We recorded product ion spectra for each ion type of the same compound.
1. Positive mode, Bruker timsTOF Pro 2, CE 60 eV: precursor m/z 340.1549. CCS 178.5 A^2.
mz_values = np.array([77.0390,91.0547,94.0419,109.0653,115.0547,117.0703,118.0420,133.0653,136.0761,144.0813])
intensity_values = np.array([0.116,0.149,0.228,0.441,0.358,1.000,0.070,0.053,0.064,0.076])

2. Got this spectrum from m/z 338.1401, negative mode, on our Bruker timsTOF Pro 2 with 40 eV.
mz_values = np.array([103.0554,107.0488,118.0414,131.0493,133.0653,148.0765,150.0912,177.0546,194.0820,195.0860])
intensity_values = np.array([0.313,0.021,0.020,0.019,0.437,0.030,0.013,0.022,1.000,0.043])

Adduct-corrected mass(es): 339.1476 from 340.1549 as [M+H]+, 339.1474 from 338.1401 as [M-H]-.
1. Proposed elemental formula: C20H21NO4
2. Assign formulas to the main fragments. from the [M-H]- precursor, 194.0820 C10H12NO3-; 148.0765 C9H10NO-; 133.0653 C9H9O-; 103.0554 C8H7-
3. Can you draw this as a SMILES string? O(C)c1cccc(C(CC(=O)O)NC(=O)C2CCc3ccccc32)c1
